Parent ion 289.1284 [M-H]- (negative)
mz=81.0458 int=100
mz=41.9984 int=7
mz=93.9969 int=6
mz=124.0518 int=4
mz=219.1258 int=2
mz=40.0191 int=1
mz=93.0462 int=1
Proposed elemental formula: C12H17F3N4O. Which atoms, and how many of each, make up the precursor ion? C12H16F3N4O-. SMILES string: Cc1ncc(C(=O)NC2CCN(CC(F)(F)F)CC2)[nH]1. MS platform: Orbitrap ID-X. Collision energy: NCE 60%.
